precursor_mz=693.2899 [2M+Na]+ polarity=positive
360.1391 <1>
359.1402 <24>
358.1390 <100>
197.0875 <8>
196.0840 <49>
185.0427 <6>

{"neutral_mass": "335.1495", "formula": "C17H17N7O", "fragments": "358.1390 C17H17N7NaO+; 196.0840 C10H11N3Na+; 185.0427 C7H6N4NaO+", "groups": "nitrile; urea; benzene ring; imidazole; pyrazole", "smiles": "N#CCCn1ccc(NC(=O)NCc2ncc(-c3ccccc3)[nH]2)n1", "instrument": "Bruker timsTOF Pro 2", "collision_energy": "stepped 20/40/60 eV", "ccs": "251.8"}
